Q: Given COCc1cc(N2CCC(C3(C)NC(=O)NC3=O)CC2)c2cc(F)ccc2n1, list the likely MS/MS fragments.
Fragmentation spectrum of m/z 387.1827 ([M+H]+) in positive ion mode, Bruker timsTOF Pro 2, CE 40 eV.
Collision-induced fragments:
Ion m/z   I
-------------------
160.056   0.02
161.063   0.03
162.071   0.03
176.074   0.04
201.082   0.03
205.089   0.02
213.083   0.64
219.093   0.04
227.098   0.18
231.094   0.02
232.102   0.03
233.109   0.05
241.114   1.00
273.140   0.13
355.157   0.33
387.183   0.33
Ion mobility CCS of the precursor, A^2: 196.3
